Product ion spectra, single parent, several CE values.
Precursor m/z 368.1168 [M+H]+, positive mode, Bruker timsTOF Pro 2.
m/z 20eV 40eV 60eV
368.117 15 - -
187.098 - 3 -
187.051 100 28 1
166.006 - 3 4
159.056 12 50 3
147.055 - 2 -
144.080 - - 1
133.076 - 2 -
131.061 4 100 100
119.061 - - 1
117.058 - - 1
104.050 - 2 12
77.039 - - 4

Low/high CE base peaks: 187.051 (C10H7N2O2+) / 131.061 (C8H7N2+).
Fragments: 187.051 C10H7N2O2+; 159.056 C9H7N2O+; 131.061 C8H7N2+; 104.050 C7H6N+
Formula: C20H18ClN3O2
Smiles: O=C(Cn1c(=O)cnc2ccccc21)N1CCCCc2cc(Cl)ccc21
